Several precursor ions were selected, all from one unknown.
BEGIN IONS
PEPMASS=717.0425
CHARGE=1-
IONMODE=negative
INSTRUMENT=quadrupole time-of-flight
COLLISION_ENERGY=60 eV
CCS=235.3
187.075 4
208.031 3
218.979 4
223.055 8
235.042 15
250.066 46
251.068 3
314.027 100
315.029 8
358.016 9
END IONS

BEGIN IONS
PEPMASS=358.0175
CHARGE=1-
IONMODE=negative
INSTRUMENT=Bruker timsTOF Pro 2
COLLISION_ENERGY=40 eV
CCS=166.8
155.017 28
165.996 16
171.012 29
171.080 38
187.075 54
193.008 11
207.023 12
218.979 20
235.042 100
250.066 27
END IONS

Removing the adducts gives 359.0249 from 717.0425 as [2M-H]-; 359.0248 from 358.0175 as [M-H]-.
{"formula": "C12H13N3O6S2", "fragments": "from the [M-H]- precursor, 218.979 C7H7O4S2-; 155.017 C7H7O2S-", "smiles": "Cn1ncc(NS(=O)(=O)c2ccc(S(C)(=O)=O)cc2)c1C(=O)O", "name": "4-(4-methanesulfonylbenzenesulfonamido)-1-methyl-1H-pyrazole-5-carboxylic acid"}
